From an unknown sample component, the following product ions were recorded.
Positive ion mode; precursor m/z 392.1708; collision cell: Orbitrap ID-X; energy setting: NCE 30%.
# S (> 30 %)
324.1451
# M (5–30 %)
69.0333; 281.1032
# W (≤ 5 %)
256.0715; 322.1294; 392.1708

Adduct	[M+H]+
Formula	C21H21N5O3
Smiles	O=C(c1cc2nc(-c3ccccc3)cc(=O)n2[nH]1)N1CCN(C(=O)C2CC2)CC1
Name	2-(4-cyclopropanecarbonylpiperazine-1-carbonyl)-5-phenyl-4H,7H-pyrazolo[1,5-a]pyrimidin-7-one
